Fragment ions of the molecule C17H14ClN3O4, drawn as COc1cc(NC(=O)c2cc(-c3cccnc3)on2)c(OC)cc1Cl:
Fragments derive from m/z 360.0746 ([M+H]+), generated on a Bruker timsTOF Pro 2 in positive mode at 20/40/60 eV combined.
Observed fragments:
above 30% of base peak | 147.056,329.057
5-30% | 360.076,79.043,129.045,300.054,80.050
below 5% | 119.061
